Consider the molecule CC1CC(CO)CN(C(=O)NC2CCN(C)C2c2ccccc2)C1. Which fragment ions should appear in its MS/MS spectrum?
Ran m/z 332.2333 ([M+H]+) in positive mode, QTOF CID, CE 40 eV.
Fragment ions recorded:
| m/z | rel. int. |
|---|---|
| 88.040 | 10 |
| 95.086 | 22 |
| 112.113 | 25 |
| 117.070 | 7 |
| 129.070 | 12 |
| 130.123 | 31 |
| 146.097 | 9 |
| 156.102 | 17 |
| 158.097 | 8 |
| 160.113 | 47 |
| 203.118 | 100 |
CCS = 185.9
